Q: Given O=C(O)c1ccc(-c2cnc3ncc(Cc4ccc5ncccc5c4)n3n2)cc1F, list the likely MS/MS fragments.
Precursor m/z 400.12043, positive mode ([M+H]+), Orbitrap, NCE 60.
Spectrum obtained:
large, >30%: [143.07256 / 181.07577 / 167.07274 / 166.06479 / 208.08670 / 169.07571]
medium, 5-30%: [142.06474 / 354.11423 / 168.06789 / 235.09776 / 154.06464 / 207.07889]
